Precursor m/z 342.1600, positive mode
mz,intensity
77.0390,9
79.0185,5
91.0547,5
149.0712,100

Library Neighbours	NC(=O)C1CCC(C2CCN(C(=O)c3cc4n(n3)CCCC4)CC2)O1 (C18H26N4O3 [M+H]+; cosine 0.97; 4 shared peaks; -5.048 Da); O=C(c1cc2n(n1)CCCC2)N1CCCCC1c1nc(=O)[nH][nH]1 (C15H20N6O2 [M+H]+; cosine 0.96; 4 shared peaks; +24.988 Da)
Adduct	[M+H]+
Neutral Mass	341.1522
Formula	C14H23N5O3S
Fragments	149.0712 C8H9N2O+; 79.0185 C5H3O+
Smiles	CN(C)S(=O)(=O)N1CCN(C(=O)c2cc3n(n2)CCCC3)CC1
Name	N,N-dimethyl-4-{4H,5H,6H,7H-pyrazolo[1,5-a]pyridine-2-carbonyl}piperazine-1-sulfonamide
Instrument	Bruker timsTOF Pro 2
Collision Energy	60 eV
Ccs	178.4
